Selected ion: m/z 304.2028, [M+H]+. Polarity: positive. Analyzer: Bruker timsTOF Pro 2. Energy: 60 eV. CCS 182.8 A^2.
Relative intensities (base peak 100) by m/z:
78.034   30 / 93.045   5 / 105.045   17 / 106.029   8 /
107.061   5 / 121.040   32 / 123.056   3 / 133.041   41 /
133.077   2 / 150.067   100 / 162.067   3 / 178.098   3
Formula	C17H25N3O2
Smiles	COCC1(NC(=O)c2ccc(N3CCC3)nc2)CCCCC1
